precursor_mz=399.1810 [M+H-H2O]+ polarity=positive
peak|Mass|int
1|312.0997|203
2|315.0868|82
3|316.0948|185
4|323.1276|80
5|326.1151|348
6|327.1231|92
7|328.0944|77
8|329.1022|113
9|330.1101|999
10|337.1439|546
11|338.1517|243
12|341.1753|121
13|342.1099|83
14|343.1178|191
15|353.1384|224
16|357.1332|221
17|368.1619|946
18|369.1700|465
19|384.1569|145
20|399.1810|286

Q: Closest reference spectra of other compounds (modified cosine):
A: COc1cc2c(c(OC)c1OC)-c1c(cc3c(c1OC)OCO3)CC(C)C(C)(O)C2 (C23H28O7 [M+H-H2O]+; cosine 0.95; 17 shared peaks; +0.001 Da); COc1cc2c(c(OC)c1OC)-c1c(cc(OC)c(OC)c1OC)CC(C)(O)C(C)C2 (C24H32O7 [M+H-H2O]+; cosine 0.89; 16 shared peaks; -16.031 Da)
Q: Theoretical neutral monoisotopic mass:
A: 416.1835
Q: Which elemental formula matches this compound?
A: C23H28O7
Q: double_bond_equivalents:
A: 10
Q: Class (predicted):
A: Phenylpropanoids and polyketides / Tannins
Q: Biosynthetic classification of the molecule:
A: Shikimates and Phenylpropanoids; Lignans; Dibenzocyclooctadienes lignans
Q: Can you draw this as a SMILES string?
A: COc1cc2c(c(OC)c1OC)-c1c(cc3c(c1OC)OCO3)CC(C)C(C)C2O
Q: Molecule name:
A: Gomisin O
Q: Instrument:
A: Orbitrap ID-X
Q: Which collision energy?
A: NCE 30
